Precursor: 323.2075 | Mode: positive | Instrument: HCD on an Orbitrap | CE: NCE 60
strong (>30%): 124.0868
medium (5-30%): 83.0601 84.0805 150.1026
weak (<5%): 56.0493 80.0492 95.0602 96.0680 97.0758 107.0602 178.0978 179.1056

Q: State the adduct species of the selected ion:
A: [M+H]+
Q: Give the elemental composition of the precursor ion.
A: C16H27N4O3+
Q: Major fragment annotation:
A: 150.1026 C8H12N3+, 124.0868 C6H10N3+, 84.0805 C5H10N+
Q: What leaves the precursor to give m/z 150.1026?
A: C8H15NO3
Q: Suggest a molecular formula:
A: C16H26N4O3
Q: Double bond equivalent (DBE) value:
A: 6
Q: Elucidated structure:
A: Cc1cc(N2CCC(N3CC(CO)OC(C)(C)C3)C2=O)n(C)n1
